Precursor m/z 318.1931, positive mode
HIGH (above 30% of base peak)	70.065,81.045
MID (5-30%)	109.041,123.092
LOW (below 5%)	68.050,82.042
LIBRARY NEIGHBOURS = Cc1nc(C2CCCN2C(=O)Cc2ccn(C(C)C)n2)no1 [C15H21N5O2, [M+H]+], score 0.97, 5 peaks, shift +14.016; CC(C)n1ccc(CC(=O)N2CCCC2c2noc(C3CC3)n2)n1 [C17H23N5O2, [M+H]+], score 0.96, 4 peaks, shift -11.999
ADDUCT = [M+H]+
NEUTRAL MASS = 317.1852
CANDIDATE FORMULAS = C16H23N5O2 (+2.0 ppm), C11H23F4N5O (+6.1 ppm), C13H27N5O2S (-8.6 ppm); 15 CHNOPSFCl formulas within 10 ppm
FORMULA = C16H23N5O2
DIAGNOSTIC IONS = 70.065 = pyrrolinium (proline/pyrrolidine immonium)
SMILES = CCc1nc(C2CCCN2C(=O)Cc2ccn(C(C)C)n2)no1
INSTRUMENT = Bruker timsTOF Pro 2
COLLISION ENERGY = 60 eV
CCS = 179.1
